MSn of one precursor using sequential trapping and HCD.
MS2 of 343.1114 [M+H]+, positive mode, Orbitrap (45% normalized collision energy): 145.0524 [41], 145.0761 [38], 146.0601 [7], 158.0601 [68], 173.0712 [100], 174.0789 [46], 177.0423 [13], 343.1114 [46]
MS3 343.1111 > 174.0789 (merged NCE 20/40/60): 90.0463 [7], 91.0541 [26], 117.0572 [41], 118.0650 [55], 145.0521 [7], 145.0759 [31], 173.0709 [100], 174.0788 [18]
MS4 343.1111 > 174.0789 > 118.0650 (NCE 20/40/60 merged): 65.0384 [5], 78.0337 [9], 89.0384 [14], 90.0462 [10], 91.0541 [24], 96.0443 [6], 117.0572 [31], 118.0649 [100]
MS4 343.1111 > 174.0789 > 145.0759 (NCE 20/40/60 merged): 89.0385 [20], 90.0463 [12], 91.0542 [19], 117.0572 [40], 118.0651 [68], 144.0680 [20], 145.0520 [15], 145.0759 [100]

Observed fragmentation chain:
C18H19N2O3S+ -(C8H9O2S)-> C10H10N2O+ -(C2H2NO)-> C8H8N+
C18H19N2O3S+ -(C8H9O2S)-> C10H10N2O+ -(CHO)-> C9H9N2+
1. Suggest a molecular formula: C18H18N2O3S
2. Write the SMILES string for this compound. Cc1ccc(C)c(S(=O)(=O)NCc2ccc(-c3ccco3)nc2)c1
